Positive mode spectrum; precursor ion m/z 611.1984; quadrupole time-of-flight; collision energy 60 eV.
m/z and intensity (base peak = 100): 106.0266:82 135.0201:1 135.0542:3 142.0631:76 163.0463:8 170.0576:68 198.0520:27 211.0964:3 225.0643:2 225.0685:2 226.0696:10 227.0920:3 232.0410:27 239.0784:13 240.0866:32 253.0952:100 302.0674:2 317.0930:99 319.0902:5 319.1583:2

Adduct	[2M+Na]+
Formula	C14H18N2O3S
Smiles	CS(=O)CC(NC(=O)C(=O)NC1CC1)c1ccccc1
